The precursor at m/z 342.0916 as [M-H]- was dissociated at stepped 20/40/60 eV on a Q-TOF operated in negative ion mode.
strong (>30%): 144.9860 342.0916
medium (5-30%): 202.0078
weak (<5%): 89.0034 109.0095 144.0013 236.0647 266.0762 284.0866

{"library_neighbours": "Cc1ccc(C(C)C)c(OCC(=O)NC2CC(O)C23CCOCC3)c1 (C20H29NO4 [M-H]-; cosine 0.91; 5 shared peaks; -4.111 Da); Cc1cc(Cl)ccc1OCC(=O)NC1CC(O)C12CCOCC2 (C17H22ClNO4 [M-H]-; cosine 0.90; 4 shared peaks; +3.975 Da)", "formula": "C16H19ClFNO4", "precursor_ion": "C16H18ClFNO4-", "fragments": "284.0866 C14H16ClFNO2-; 266.0762 C14H14ClFNO-; 202.0078 C8H6ClFNO2-; 144.9860 C6H3ClFO-", "smiles": "O=C(COc1ccc(Cl)c(F)c1)NC1CC(O)C12CCOCC2"}
